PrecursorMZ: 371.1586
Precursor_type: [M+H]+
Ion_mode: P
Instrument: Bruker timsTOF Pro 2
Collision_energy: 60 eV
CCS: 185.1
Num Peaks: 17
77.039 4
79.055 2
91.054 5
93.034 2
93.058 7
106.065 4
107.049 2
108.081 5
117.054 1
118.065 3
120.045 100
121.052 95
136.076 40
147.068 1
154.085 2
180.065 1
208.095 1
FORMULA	C18H21F3N2O3
SMILES	COc1ccccc1N1CC(C(=O)N2CCC(C(F)(F)F)CC2)CC1=O
